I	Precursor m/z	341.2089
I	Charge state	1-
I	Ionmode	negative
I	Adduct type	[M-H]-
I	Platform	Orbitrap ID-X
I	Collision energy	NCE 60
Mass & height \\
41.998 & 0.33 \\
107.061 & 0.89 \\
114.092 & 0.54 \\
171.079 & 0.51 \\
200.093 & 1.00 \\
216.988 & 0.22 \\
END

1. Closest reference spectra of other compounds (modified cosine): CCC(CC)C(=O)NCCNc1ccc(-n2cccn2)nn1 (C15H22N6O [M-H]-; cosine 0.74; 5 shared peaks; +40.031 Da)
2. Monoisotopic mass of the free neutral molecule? 342.2168
3. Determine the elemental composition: C18H26N6O
4. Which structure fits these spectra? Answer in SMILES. CCC(CC)C(=O)NCCNc1ccc(Nc2cccc(C)n2)nn1
